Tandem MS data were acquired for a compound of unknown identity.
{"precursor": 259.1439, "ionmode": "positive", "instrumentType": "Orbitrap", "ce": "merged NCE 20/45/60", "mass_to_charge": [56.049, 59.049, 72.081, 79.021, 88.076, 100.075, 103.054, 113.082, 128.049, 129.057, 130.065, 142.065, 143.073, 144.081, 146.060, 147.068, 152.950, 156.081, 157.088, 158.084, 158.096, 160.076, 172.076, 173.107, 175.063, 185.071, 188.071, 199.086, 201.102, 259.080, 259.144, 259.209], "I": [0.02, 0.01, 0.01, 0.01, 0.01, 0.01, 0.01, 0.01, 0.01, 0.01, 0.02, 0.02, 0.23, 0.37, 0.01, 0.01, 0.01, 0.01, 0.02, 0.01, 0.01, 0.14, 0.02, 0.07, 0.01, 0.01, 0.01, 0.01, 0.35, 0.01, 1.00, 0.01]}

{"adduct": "[M+H]+", "formula": "C15H18N2O2", "smiles": "Cc1cc(C(=O)N(C)C(C)CO)c2ccccc2n1"}
